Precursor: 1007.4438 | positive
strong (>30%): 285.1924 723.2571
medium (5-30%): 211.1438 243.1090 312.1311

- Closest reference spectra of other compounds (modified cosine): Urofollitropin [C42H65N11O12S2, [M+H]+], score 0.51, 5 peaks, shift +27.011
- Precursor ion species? [M+H]+
- What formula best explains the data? C43H66N12O12S2
- Write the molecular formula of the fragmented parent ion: C43H67N12O12S2+
- Can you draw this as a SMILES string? CCC(C)C1NC(=O)C(Cc2ccc(O)cc2)NC(=O)C(N)CSSCC(C(=O)N2CCCC2C(=O)NC(CC(C)C)C(=O)NCC(N)=O)NC(=O)C(CC(N)=O)NC(=O)C(CCC(N)=O)NC1=O
- What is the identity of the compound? oxystin
- Detected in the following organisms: Oxystelma esculentum
- Instrument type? Orbitrap ID-X
- Which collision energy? 20% (normalized)
